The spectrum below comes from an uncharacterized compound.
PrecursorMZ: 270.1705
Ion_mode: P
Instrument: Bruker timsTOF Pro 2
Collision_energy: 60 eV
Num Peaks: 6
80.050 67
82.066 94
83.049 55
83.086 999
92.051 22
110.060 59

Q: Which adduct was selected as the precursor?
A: [M+H]+
Q: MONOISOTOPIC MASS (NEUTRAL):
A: 269.1627
Q: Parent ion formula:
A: C14H24NO4+
Q: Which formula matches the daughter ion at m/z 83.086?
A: C6H11+
Q: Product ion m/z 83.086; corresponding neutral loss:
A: C8H13NO4
Q: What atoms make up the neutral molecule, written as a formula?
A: C14H23NO4
Q: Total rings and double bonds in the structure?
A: 4
Q: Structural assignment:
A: COCC1(C(=O)O)CCN(C(=O)C2(C)CCCC2)C1
Q: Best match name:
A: 3-(methoxymethyl)-1-(1-methylcyclopentanecarbonyl)pyrrolidine-3-carboxylic acid
